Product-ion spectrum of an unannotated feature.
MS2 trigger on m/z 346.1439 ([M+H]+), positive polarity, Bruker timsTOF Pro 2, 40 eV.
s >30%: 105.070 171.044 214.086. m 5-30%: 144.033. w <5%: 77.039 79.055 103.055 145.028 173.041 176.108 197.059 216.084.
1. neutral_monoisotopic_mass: 345.1356
2. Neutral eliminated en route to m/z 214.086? C9H8O
3. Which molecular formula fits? C17H20ClN5O
4. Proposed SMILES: Cc1ccccc1CC(=O)N1CCN(c2ncnc(N)c2Cl)CC1
